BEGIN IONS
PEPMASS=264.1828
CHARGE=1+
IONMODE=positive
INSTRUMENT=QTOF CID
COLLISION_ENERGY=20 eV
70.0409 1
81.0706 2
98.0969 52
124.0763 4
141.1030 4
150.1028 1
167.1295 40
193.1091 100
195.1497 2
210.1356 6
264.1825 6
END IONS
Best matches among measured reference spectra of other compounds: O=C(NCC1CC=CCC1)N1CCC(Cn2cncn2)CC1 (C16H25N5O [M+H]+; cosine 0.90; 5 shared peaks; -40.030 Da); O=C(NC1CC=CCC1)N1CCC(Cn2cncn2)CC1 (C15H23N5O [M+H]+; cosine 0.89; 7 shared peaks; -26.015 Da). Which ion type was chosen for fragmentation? [M+H]+. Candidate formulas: C11H26N3O2P (-2.8 ppm), C13H21N5O (+3.5 ppm), C12H26ClN3O (-3.5 ppm), C13H29NS2 (+5.2 ppm); 7 CHNOPSFCl formulas within 10 ppm. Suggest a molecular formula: C13H21N5O. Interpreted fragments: 210.1356 C9H16N5O+; 193.1091 C9H13N4O+; 167.1295 C8H15N4+; 141.1030 C7H13N2O+; 124.0763 C7H10NO+; 98.0969 C6H12N+. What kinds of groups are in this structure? urea, piperidine. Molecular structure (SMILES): C=CC(C)NC(=O)N1CCC(Cn2cncn2)CC1.
